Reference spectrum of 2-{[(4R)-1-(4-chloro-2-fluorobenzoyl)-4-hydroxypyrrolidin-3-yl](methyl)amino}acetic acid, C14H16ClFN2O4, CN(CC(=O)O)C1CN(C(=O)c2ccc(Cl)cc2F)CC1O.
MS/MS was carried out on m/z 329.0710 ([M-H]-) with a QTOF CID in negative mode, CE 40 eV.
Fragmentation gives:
**abundant (> 30 %)** 128.9909 [C6H3ClF-], 166.0068 [C8H5ClNO-], 194.0017 [C9H5ClNO2-]
**less abundant (5–30 %)** 130.0299 [C8H4NO-], 108.9855 [C6H2Cl-], 185.0485, 84.0093 [C3H2NO2-], 192.0222 [C10H7ClNO-], 158.0249 [C9H4NO2-], 178.0064 [C9H5ClNO-], 192.9936
**low abundance (≤ 5 %)** 88.0409 [C3H6NO2-], 184.0411, 164.9998, 125.9868, 220.0168 [C11H7ClNO2-], 156.0449, 265.0744 [C13H14ClN2O2-], 166.9907, 126.9946
